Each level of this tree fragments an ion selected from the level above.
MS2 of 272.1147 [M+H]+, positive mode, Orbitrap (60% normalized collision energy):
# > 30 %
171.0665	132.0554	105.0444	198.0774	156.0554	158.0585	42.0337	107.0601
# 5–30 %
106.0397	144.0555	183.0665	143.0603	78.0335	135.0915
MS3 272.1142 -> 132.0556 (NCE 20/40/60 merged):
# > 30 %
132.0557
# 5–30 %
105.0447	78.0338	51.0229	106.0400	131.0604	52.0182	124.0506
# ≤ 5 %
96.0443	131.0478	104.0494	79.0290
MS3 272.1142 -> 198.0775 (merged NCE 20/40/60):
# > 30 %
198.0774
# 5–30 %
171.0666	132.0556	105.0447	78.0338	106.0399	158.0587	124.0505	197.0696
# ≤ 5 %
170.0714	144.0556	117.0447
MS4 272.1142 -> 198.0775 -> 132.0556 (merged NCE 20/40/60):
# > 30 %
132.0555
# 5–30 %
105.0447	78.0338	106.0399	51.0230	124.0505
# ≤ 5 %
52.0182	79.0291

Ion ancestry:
C13H14N5O2+ -(C3H6O2)-> C10H8N5+
1. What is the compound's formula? C13H13N5O2
2. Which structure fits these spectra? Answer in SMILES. CCn1ncc(-c2ccnc3cc(C(=O)O)nn23)c1C
